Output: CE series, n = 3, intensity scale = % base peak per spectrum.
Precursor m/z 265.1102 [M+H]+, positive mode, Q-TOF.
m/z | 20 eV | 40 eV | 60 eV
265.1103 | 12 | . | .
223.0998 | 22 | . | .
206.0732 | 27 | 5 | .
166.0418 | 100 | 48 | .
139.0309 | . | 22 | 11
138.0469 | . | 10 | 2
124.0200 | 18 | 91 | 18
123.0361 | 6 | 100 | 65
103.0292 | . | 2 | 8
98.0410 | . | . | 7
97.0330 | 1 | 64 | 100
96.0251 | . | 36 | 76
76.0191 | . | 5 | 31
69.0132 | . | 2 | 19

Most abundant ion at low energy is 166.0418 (C7H5FN3O+); at high energy it is 97.0330 (C5H4FN+).
FORMULA	C12H13FN4O2
SMILES	CC(=O)NC(C)(C)c1noc(-c2ccncc2F)n1
NAME	N-{2-[5-(3-fluoropyridin-4-yl)-1,2,4-oxadiazol-3-yl]propan-2-yl}acetamide
